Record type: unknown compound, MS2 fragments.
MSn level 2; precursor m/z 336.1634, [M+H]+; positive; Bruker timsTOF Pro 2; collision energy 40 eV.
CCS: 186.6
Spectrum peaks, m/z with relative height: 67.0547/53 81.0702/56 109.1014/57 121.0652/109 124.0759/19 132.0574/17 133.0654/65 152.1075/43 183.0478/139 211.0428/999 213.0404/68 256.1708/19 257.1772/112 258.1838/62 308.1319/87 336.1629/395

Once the [M+H]+ adduct is accounted for, M = 336.1634 - 1.0073 = 335.1561 Da.
Exam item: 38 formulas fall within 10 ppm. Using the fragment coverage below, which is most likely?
C11H25N7OS2 -0.2 ppm, 86%
C16H19F2N5O +1.1 ppm, 86%
C18H25NO3S +1.8 ppm, 93%
C13H26ClN5OS +4.4 ppm, 84%
Flag: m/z 257.1772 has no C11H25N7OS2-derived formula; C18H25NO3S gives C17H23NO+.
Chosen: C18H25NO3S. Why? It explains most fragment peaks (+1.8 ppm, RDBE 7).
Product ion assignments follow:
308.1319 C16H22NO3S+, loss of ethylene (C2H4)
258.1838 C17H24NO+, loss of CH2O2S
257.1772 C17H23NO+, loss of CH3O2S
211.0428 C10H11O3S+, loss of C8H15N
183.0478 C9H11O2S+, loss of C9H15NO
133.0654 C9H9O+, loss of C9H17NO2S
121.0652 C8H9O+, loss of C10H17NO2S
109.1014 C8H13+, loss of C10H13NO3S
81.0702 C6H9+, loss of C12H17NO3S
Record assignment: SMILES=c1(C)c(C)cc(S(C)(=O)=O)cc1C(=O)N1CCC2(CCC2)CC1; formula=C18H25NO3S
